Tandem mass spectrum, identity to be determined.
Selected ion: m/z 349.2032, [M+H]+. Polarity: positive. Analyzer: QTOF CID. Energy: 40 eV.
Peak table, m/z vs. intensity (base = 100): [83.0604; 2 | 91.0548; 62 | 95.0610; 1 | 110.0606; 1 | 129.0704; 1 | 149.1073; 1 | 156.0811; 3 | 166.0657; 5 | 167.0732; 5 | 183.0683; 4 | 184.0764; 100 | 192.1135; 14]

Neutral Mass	348.1950
Precursor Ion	C21H25N4O+
Fragments	192.1135 C10H14N3O+, 184.0764 C12H10NO+, 167.0732 C12H9N+, 166.0657 C12H8N+, 91.0548 C7H7+
Diagnostic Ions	91.0548 = benzyl/tropylium
Formula	C21H24N4O
Rdbe	12
Groups	amide, benzene ring, piperidine, pyrazole
Smiles	C1(n2cc(C)cn2)CCCN(C(=O)c2cccn2Cc2ccccc2)C1
